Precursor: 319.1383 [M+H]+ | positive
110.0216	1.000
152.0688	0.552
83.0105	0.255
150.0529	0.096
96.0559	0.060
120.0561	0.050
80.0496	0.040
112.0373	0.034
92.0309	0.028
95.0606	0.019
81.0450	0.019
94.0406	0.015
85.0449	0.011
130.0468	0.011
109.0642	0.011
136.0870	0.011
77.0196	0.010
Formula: C13H17F3N4O2
Precursor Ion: C13H18F3N4O2+
Fragments: 152.0688 C6H9F3N+, 150.0529 C6H7F3N+, 110.0216 C3H3F3N+, 96.0559 C4H6N3+, 83.0105 C2H2F3+
Smiles: CCOC(=O)c1nccc(NC2CCN(CC(F)(F)F)C2)n1
Instrument: Bruker timsTOF Pro 2
Collision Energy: 60 eV
Ccs: 172.5
